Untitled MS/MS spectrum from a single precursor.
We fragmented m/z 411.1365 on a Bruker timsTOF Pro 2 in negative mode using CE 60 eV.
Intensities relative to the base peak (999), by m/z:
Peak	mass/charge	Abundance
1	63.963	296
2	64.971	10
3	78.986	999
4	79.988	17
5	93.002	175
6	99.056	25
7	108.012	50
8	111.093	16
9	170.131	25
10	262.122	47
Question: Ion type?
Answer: [M-H]-
Question: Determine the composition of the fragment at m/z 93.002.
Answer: C2H5O2S-
Question: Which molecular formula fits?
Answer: C14H28N4O6S2
Question: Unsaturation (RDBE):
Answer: 3
Question: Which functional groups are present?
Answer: amide, sulfonamide, pyrrolidine
Question: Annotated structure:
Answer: CCS(=O)(=O)NCC(=O)N1CCCC1CN(C)C(=O)CN(C)S(C)(=O)=O
Question: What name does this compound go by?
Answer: N-{[(2R)-1-(2-ethanesulfonamidoacetyl)pyrrolidin-2-yl]methyl}-N-methyl-2-(N-methylmethanesulfonamido)acetamide
